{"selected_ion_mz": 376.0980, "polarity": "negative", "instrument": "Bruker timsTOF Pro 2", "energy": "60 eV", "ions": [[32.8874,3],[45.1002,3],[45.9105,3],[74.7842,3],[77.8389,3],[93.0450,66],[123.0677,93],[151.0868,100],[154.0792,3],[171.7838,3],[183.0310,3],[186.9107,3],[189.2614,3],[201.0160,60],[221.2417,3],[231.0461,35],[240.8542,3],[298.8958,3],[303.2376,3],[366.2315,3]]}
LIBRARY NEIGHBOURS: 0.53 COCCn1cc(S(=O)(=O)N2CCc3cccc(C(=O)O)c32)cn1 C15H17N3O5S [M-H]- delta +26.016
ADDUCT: [M-H]-
FORMULA: C17H19N3O5S
SMILES: O=C(O)c1cccc2c1N(S(=O)(=O)c1cnn(C3CCOCC3)c1)CC2
